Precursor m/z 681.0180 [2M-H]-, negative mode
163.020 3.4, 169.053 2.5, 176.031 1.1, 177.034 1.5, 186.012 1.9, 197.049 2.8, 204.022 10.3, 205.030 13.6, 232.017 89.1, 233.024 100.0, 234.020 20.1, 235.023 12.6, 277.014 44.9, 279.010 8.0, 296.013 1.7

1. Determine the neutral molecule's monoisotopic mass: 341.0125
2. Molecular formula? C14H12ClNO5S
3. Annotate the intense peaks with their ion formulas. 232.017 C12H7ClNO2-, 204.022 C11H7ClNO-
4. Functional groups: carboxylic acid, amide, benzene ring, furan, aryl chloride
5. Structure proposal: CS(=O)Cc1cc(NC(=O)c2cc(C(=O)O)co2)ccc1Cl
6. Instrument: Bruker timsTOF Pro 2
7. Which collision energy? 60 eV
8. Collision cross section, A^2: 267.3
